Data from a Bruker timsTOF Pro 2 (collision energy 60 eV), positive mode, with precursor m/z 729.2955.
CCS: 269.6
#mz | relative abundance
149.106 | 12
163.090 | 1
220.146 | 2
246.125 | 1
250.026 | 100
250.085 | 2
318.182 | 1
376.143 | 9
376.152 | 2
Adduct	[2M+Na]+
Formula	C15H23N5O3S
Smiles	CN(C)S(=O)(=O)c1ccc(NC(=O)N2CCN(C3CC3)CC2)nc1
